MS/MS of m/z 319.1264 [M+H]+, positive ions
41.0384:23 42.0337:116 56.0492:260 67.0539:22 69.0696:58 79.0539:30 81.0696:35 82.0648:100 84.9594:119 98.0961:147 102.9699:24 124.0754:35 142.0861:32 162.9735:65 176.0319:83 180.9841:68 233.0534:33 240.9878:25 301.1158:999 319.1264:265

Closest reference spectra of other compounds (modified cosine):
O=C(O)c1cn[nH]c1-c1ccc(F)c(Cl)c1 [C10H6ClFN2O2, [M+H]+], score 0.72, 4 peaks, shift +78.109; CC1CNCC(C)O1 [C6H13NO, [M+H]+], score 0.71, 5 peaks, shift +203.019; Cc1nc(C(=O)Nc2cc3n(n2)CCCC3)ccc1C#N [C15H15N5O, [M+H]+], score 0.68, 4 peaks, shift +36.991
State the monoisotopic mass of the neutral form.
318.1191
Proposed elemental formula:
C14H17F3N2O3
Which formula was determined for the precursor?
C14H18F3N2O3+
SMILES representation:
C1CC(C)(O)CCN1C(=O)Nc1ccc(OC(F)(F)F)cc1
Instrument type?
Orbitrap ID-X
Collision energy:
NCE 15/20/30/60 merged
